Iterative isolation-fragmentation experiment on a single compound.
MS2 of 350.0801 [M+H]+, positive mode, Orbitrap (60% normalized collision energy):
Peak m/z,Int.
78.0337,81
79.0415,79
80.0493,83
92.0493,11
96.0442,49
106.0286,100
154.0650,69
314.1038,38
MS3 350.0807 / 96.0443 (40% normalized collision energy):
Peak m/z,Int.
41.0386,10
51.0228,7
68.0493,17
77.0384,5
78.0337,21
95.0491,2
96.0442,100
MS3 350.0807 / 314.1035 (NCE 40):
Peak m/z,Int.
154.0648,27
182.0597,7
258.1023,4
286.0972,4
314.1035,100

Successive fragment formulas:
C18H13ClN5O+, minus ClH gives C18H12N5O+
Neutral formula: C18H12ClN5O
Annotated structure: O=C(Nc1cc2nn(-c3ccccc3)nc2cc1Cl)c1cccnc1
